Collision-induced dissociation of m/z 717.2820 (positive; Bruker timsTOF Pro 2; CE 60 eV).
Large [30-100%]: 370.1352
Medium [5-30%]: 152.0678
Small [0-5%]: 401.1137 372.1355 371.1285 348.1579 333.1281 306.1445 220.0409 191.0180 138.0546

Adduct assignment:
[2M+Na]+
Which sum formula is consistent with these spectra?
C15H20F3N3O3
What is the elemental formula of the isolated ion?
C30H40F6N6NaO6+
Fragmentation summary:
152.0678 C6H9F3N+; 138.0546 C7H8NO2+
What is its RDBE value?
6
Deduced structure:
CCCc1nc(C(=O)N2CC(NC(C)=O)CCC2C(F)(F)F)co1
So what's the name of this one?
N-[1-(2-propyl-1,3-oxazole-4-carbonyl)-6-(trifluoromethyl)piperidin-3-yl]acetamide
